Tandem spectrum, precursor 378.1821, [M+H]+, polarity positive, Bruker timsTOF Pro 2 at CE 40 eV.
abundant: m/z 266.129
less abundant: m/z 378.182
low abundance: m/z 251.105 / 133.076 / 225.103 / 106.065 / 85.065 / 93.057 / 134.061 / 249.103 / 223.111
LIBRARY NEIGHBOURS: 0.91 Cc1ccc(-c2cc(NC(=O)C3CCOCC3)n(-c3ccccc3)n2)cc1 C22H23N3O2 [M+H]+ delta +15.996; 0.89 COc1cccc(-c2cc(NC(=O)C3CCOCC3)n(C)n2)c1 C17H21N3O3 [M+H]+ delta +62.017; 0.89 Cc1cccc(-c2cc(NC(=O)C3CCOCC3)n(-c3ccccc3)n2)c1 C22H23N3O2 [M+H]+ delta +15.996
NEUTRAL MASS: 377.1739
FORMULA: C22H23N3O3
FRAGMENTS: 266.129 C16H16N3O+
SMILES: COc1cccc(-c2cc(NC(=O)C3CCOCC3)n(-c3ccccc3)n2)c1
